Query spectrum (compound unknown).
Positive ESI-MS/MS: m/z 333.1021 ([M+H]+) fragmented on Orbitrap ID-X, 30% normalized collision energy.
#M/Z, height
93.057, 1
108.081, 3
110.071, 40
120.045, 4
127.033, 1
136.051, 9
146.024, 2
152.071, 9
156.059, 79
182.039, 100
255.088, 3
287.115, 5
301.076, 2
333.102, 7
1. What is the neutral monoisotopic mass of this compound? 332.0943
2. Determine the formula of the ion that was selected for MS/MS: C15H17N4O3S+
3. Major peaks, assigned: 182.039 C7H8N3OS+, 156.059 C6H10N3S+, 152.071 C8H10NO2+, 136.051 C6H6N3O+, 110.071 C5H8N3+
4. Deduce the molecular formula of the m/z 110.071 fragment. C5H8N3+
5. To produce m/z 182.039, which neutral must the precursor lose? C8H9NO2
6. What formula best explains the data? C15H16N4O3S
7. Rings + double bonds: 10
8. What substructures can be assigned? ester; methoxy; urea; thioether; benzene ring; pyrazole
9. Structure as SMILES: COC(=O)c1ccc(NC(=O)Nc2c3c(nn2C)CSC3)cc1
